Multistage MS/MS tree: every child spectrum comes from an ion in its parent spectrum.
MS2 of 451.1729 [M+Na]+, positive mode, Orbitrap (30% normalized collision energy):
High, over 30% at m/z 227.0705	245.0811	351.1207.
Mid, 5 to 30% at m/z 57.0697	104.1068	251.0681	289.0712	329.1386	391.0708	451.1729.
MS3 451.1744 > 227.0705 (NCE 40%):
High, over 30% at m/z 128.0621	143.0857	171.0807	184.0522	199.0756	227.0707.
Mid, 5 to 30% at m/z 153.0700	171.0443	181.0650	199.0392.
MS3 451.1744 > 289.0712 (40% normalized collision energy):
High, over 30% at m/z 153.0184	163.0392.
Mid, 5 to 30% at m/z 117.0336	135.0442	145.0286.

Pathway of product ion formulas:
C24H28NaO7+ -(C10H17NaO4)-> C14H11O3+
C24H28NaO7+ -(C9H15NaO)-> C15H13O6+
FORMULA: C24H28O7
SMILES: CC(C)=CC(=O)OC1c2c(ccc3ccc(=O)oc23)OC(C)(C)C1OC(=O)CC(C)C
NAME: [8,8-dimethyl-10-(3-methylbut-2-enoyloxy)-2-oxo-9,10-dihydropyrano[2,3-f]chromen-9-yl] 3-methylbutanoate
REPORTED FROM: Glehnia littoralis
